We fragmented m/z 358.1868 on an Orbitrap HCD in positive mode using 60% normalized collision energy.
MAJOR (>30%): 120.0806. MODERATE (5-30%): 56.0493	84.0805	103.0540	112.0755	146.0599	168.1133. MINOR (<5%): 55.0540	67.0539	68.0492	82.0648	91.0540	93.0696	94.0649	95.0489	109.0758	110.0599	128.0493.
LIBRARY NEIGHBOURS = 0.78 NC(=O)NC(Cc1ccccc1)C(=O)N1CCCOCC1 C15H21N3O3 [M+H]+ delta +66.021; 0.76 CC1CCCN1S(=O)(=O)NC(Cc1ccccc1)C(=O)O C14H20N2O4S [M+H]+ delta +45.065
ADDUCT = [M+H]+
NEUTRAL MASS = 357.1801
FORMULA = C18H23N5O3
PRECURSOR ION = C18H24N5O3+
FRAGMENTS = 168.1133 C8H14N3O+, 120.0806 C8H10N+, 84.0805 C5H10N+
SMILES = Cc1noc(C2CCN(C(=O)C(Cc3ccccc3)NC(N)=O)CC2)n1
